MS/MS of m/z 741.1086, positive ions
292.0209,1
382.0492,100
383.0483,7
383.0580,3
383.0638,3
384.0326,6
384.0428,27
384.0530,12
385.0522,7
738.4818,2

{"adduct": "[2M+Na]+", "neutral_mass": "359.0594", "formula": "C15H18ClNO5S", "instrument": "Bruker timsTOF Pro 2", "collision_energy": "20 eV", "ccs": "252.7"}
